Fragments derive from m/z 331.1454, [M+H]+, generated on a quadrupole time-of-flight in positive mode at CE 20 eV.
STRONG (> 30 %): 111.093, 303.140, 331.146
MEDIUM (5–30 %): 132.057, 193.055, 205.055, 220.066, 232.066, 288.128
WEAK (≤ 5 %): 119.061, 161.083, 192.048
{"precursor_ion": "C14H19N8S+", "formula": "C14H18N8S", "rdbe": "10", "groups": "thioether, pyridine", "smiles": "CCCCn1nnnc1CSc1nnc(-c2cccnc2)n1C"}
